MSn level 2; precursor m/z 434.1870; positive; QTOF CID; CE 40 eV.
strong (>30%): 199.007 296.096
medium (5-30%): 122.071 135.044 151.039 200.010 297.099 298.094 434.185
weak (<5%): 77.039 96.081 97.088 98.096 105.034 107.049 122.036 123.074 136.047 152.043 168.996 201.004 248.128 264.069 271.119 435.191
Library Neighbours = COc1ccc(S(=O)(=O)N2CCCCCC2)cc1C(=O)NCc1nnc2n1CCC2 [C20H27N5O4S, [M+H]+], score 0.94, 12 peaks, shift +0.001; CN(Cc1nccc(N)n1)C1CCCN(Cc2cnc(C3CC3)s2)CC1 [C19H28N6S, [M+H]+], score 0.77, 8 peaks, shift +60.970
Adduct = [M+H]+
Formula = C20H27N5O4S
Fragments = 296.096 C14H18NO4S+; 199.007 C8H7O4S+; 135.044 C8H7O2+; 122.071 C6H8N3+; 98.096 C6H12N+
Diagnostic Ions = 135.044 = methylenedioxybenzyl or methoxybenzoyl; 105.034 = benzoyl; 77.039 = phenyl
Smiles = COc1ccc(C(=O)NCc2nnc3n2CCC3)cc1S(=O)(=O)N1CCCCC1C
Name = 4-methoxy-3-[(2-methylpiperidin-1-yl)sulfonyl]-N-({5H,6H,7H-pyrrolo[2,1-c][1,2,4]triazol-3-yl}methyl)benzamide
